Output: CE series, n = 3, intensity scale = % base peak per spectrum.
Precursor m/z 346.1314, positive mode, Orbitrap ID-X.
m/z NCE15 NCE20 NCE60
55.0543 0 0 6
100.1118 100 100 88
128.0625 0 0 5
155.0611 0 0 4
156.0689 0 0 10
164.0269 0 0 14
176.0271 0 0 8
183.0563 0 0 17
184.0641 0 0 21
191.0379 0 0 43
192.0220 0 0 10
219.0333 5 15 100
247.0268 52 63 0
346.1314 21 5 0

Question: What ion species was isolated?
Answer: [M+H]+
Question: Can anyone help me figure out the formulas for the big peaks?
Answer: 247.0268 C12H8ClN2O2+; 191.0379 C10H8ClN2+; 156.0689 C10H8N2+; 100.1118 C6H14N+
Question: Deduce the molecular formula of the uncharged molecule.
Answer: C18H20ClN3O2
Question: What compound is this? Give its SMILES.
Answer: O=C(Cn1nc(-c2ccc(Cl)cc2)ccc1=O)N1CCCCCC1
